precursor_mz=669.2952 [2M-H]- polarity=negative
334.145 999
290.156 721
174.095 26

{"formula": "C21H21NO3", "fragments": "334.145 C21H20NO3-, 290.156 C20H20NO-", "smiles": "O=C(O)Cc1cccc(C(=O)N(C2CC2)C2CCc3ccccc32)c1", "instrument": "Bruker timsTOF Pro 2", "collision_energy": "20 eV", "ccs": "253.4"}
